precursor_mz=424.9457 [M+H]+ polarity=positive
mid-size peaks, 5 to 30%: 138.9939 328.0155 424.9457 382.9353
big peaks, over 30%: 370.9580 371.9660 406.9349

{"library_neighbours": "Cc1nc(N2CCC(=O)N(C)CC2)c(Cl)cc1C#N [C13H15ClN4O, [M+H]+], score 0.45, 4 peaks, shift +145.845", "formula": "C17H11BrCl2N2O2", "smiles": "CC(=O)c1c(Nc2ccc(Cl)cc2)[nH]c2c(Br)ccc(Cl)c2c1=O", "instrument": "Orbitrap ID-X", "collision_energy": "45% (normalized)"}
